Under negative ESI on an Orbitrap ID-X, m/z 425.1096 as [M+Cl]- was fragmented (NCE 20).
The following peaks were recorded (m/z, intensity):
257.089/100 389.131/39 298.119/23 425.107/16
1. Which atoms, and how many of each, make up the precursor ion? C15H18ClN8O5-
2. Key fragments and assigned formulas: 389.131 C15H17N8O5-
3. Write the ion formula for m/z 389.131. C15H17N8O5-
4. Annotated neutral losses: ClH (hydrogen chloride) to 389.131
5. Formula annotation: C15H18N8O5
6. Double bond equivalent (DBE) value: 11
7. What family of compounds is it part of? Nucleosides, nucleotides, and analogues / Purine nucleosides
8. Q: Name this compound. Regadenoson
9. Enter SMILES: CNC(=O)c1cnn(-c2nc(N)c3ncn(C4OC(CO)C(O)C4O)c3n2)c1
